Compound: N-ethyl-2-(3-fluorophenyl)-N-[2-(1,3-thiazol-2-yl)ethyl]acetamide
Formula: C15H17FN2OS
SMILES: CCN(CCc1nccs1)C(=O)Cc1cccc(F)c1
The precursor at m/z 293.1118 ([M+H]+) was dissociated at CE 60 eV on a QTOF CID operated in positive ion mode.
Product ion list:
Ion m/z;Relative
83.0292;10
100.0216;33
109.0450;58
112.0217;100
Ion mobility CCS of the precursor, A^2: 163.0
